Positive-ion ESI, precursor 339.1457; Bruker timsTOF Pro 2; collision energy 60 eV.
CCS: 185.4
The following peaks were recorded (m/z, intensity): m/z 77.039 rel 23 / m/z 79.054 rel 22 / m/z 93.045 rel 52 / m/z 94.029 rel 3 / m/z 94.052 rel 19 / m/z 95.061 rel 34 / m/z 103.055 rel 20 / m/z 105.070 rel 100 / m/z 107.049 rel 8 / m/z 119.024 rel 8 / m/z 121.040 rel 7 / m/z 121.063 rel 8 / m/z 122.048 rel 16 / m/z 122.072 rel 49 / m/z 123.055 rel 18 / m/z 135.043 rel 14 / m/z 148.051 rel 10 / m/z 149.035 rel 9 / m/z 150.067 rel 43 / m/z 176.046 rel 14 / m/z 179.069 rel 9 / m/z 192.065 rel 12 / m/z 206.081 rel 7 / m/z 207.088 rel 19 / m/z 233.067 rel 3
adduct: [M+H]+
formula: C18H18N4O3
smiles: CC(C(=O)Nc1cnc2c(c1)c(=O)n(C)c(=O)n2C)c1ccccc1
